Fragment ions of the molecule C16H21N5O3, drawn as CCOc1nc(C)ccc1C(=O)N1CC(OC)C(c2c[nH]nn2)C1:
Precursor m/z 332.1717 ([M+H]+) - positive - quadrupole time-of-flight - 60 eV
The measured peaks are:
|m/z|intensidade|
|:-:|:-:|
|136.040|1.000|
|108.045|0.440|
|80.050|0.354|
|92.050|0.110|
|120.045|0.044|
|138.056|0.042|
